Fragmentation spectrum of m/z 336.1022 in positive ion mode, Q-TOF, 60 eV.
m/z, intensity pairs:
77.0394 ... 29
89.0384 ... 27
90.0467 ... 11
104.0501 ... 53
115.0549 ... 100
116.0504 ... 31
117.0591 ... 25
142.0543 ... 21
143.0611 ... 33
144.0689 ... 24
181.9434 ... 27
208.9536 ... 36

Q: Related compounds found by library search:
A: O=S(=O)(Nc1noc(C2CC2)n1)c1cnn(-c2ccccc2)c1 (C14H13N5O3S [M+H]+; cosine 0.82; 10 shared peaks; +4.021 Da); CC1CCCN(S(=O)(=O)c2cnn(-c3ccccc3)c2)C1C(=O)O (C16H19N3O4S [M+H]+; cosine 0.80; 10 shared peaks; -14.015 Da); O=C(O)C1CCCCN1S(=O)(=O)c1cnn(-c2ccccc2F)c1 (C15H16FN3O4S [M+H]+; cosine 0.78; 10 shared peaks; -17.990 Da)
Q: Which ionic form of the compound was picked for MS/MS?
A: [M+H]+
Q: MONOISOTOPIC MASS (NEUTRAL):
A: 335.0940
Q: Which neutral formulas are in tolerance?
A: C10H12F3N7O3 (-1.3 ppm), C15H17N3O4S (+2.8 ppm), C16H10FN7O (+5.5 ppm), C10H21ClF2N3O3P (-8.3 ppm); 78 CHNOPSFCl formulas within 10 ppm
Q: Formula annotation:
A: C15H17N3O4S
Q: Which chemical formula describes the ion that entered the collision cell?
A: C15H18N3O4S+
Q: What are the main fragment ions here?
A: 144.0689 C9H8N2+, 143.0611 C9H7N2+, 77.0394 C6H5+
Q: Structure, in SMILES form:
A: CC1(C(=O)O)CCN(S(=O)(=O)c2cnn(-c3ccccc3)c2)C1
